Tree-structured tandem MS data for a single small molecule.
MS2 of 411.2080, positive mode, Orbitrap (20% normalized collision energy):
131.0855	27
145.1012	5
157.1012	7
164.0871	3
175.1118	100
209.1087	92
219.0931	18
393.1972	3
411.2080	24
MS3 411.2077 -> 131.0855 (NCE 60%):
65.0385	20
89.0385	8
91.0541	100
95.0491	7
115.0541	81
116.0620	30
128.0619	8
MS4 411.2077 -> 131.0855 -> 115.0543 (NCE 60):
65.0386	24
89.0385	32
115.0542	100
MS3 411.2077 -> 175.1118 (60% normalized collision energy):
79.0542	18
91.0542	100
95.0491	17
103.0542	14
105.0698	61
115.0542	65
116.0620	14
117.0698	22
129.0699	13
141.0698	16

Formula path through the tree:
C24H28FN2O3+ -(C14H17FN2O3)-> C10H11+ -(CH4)-> C9H7+
C24H28FN2O3+ -(C12H13FN2O2)-> C12H15O+
Which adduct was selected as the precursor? [M+H]+. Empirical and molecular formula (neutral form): C24H27FN2O3. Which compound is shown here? N-[1-(2-fluorophenyl)-2-oxopiperidin-3-yl]-4-(2-methylphenyl)oxane-4-carboxamide. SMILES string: Cc1ccccc1C1(C(=O)NC2CCCN(c3ccccc3F)C2=O)CCOCC1.
